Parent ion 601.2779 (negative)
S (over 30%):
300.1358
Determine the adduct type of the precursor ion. [2M-H]-
Provide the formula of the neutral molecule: C16H19N3O3
Which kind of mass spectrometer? Bruker timsTOF Pro 2
Energy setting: 20 eV
CCS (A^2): 242.8
